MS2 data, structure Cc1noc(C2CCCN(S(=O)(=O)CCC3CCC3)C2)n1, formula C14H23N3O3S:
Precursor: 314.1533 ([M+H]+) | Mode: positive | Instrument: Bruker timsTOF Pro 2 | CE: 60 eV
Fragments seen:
large (> 30 %) at m/z 68.050, 80.050, 82.065, 83.024, 84.082, 111.056, 139.087.
medium (5–30 %) at m/z 69.046, 79.056, 81.070, 95.061, 112.022.
Ion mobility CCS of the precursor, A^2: 171.9
